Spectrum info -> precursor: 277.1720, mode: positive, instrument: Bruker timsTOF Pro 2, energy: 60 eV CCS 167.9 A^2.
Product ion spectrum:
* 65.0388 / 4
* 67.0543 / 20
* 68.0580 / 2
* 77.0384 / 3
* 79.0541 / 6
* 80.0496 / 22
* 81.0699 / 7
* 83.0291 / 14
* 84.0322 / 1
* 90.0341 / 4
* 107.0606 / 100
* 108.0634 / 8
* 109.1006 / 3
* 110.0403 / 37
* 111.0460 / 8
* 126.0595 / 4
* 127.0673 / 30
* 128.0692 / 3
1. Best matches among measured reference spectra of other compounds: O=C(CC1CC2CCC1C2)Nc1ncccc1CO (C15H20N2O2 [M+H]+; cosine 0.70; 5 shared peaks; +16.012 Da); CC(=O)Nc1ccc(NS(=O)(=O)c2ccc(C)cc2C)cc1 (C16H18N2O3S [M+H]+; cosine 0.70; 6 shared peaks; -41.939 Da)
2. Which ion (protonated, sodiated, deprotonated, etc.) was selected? [M+H]+
3. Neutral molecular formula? C16H21FN2O
4. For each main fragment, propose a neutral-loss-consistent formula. 127.0673 C6H8FN2+; 110.0403 C6H5FN+; 107.0606 C6H7N2+
5. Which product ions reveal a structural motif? 77.0384 = phenyl
6. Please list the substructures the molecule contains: amide; aniline nitrogen; benzene ring; aryl fluoride
7. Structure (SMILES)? CC(=O)Nc1cc(NC2CCC3CCCC32)ccc1F
